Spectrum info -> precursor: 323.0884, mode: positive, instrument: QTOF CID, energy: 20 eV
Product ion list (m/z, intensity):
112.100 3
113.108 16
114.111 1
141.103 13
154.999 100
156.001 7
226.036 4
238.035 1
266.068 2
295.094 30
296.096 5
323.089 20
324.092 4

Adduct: [M+H]+
Neutral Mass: 322.0810
Fragments: 295.094 C14H19N2OS2+, 226.036 C10H12NOS2+, 154.999 C7H7S2+, 141.103 C7H13N2O+, 113.108 C6H13N2+
Neutral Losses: CO (carbon monoxide) to 295.094
Formula: C15H18N2O2S2
Smiles: O=C(C1SCCc2sccc21)N1CCN(C2CC2)C(=O)C1
Name: 1-cyclopropyl-4-{4H,6H,7H-thieno[3,2-c]thiopyran-4-carbonyl}piperazin-2-one
